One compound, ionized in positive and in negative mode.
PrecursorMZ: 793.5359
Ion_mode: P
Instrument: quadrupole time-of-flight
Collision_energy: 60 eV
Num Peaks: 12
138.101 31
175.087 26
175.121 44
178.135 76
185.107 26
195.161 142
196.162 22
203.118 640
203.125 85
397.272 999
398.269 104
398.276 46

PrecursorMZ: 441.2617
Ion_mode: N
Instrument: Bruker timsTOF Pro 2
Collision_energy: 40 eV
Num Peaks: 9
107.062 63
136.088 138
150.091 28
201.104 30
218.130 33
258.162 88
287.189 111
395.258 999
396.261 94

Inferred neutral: 396.2643 from 793.5359 as [2M+H]+, 396.2635 from 441.2617 as [M+HCOO]-
FORMULA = C22H32N6O
FRAGMENTS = from the [M+HCOO]- precursor, 395.258 C22H31N6O-, 287.189 C16H23N4O-, 258.162 C15H20N3O-, 136.088 C7H10N3-, 107.062 C6H7N2-
SMILES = CCC(NC(=O)C1CCN(c2ccc(C)cn2)CC1)c1nnc2n1CCCCC2
